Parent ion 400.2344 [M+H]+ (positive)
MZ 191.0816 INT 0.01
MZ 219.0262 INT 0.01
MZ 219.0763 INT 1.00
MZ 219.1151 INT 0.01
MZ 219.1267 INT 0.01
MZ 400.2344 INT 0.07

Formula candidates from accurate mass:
C21H29N5O3 (+0.2 ppm), C18H30FN5O4 (-2.7 ppm), C20H33NO7 (+3.6 ppm), C18H36ClF2N3S (-3.8 ppm); 26 CHNOPSFCl formulas within 5 ppm
Write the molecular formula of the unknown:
C21H29N5O3
Which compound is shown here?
N-[6-({METHYL[3-(1,3,5-TRIMETHYL-1H-PYRAZOL-4-YL)PROPYL]CARBAMOYL}METHOXY)PYRIDIN-3-YL]CYCLOPROPANECARBOXAMIDE
Structure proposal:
O=C(COc1ccc(NC(=O)C2CC2)cn1)N(C)CCCc1c(C)nn(C)c1C
Which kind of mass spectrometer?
Orbitrap ID-X
CE:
20% (normalized)
